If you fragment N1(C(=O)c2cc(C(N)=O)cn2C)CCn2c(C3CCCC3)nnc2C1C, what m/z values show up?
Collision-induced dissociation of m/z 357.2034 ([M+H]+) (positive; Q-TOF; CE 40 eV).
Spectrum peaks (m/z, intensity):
1) (108.0453 5%) C6H6NO+
2) (151.0510 19%) C7H7N2O2+
3) (164.1190 6%) C9H14N3+
4) (177.0665 6%) C9H9N2O2+
5) (191.1300 3%) C10H15N4+
6) (201.0780 4%)
7) (202.0860 3%)
8) (203.0826 5%) C11H11N2O2+
9) (205.1455 24%) C11H17N4+
10) (220.1086 2%) C11H14N3O2+
11) (233.1403 2%) C12H17N4O+
12) (310.1306 3%) C16H16N5O2+
13) (312.1824 2%) C17H22N5O+
14) (325.1544 100%) C17H19N5O2+
15) (340.1776 31%) C18H22N5O2+
